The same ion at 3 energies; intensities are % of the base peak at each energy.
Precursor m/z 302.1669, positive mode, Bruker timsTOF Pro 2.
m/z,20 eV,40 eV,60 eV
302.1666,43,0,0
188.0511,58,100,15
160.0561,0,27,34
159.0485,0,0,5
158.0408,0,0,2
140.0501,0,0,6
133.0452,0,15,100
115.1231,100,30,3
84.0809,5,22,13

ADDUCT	[M+H]+
FORMULA	C17H20FN3O
SMILES	N(C)CC1CCN(C(=O)c2c[nH]cc2-c2ccc(F)cc2)C1
